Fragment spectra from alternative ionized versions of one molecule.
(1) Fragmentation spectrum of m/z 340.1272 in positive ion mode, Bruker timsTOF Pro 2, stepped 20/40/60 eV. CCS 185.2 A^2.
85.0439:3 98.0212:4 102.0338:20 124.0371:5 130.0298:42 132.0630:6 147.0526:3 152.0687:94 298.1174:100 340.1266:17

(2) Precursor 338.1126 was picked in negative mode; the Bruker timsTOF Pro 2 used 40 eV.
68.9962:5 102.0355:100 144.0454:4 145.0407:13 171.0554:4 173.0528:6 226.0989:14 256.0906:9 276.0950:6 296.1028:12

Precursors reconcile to 339.1199 from 340.1272 as [M+H]+, 339.1199 from 338.1126 as [M-H]-.
Question: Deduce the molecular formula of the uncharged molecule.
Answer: C16H16F3N3O2
Question: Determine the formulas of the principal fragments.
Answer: from the [M+H]+ precursor, 298.1174 C14H15F3N3O+; 152.0687 C6H9F3N+; 132.0630 C6H8F2N+; 124.0371 C4H5F3N+; 102.0338 C7H4N+
Question: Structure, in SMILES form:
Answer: CC(=O)N1CC(NC(=O)c2cccc(C#N)c2)CCC1C(F)(F)F
